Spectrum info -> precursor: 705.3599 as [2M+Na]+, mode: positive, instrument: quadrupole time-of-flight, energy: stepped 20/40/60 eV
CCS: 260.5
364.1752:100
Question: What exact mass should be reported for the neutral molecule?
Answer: 341.1852
Question: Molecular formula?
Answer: C18H23N5O2
Question: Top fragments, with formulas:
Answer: 364.1752 C18H23N5NaO2+
Question: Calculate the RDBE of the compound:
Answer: 10
